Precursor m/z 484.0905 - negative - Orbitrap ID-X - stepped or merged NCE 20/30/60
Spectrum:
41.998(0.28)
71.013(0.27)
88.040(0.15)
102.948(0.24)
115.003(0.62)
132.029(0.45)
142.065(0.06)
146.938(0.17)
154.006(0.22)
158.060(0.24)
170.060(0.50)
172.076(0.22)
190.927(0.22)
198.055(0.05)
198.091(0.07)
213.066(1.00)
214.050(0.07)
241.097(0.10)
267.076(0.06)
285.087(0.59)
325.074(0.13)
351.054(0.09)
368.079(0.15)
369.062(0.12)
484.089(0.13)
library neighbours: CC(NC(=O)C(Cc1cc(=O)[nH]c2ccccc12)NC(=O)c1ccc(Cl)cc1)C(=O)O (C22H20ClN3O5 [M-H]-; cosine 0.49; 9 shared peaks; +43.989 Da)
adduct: [M-H]-
neutral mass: 485.0990
candidate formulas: C14H24N5O10PS (-0.8 ppm), C22H20N3O8P (-2.1 ppm), C23H20ClN3O7 (-2.5 ppm); 208 CHNOPSFCl formulas within 5 ppm
formula: C23H20ClN3O7
groups: carboxylic acid, amide, benzene ring, pyridine, aryl chloride
smiles: O=C(O)CC(NC(=O)C(Cc1cc(=O)[nH]c2ccccc12)NC(=O)c1ccc(Cl)cc1)C(=O)O
